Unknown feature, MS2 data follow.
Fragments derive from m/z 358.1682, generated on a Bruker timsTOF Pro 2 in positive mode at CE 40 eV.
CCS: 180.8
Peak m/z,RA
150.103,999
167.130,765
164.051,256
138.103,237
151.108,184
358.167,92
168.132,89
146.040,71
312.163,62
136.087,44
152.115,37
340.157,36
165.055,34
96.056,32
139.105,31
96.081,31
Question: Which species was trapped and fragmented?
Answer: [M+H]+
Question: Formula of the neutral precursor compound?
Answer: C18H20FN5O2
Question: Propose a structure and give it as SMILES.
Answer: C1CCCn2c(nnc2CNC(=O)C2CC(=O)Nc3cc(F)ccc32)C1
